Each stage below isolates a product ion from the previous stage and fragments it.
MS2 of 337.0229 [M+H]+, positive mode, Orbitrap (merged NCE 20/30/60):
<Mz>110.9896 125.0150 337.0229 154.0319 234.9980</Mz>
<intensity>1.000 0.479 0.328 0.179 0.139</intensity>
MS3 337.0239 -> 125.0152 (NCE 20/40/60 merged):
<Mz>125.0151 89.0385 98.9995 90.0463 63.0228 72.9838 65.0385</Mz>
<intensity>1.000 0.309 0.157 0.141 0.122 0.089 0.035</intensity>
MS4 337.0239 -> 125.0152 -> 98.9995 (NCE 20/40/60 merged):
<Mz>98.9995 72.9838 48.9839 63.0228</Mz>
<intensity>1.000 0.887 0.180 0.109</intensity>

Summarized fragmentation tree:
C15H14ClN2OS2+ -(C8H8N2OS2)-> C7H6Cl+ -(C2H2)-> C5H4Cl+
Question: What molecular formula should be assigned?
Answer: C15H13ClN2OS2
Question: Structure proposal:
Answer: O=C(c1cccs1)N1CCN=C1SCc1ccccc1Cl
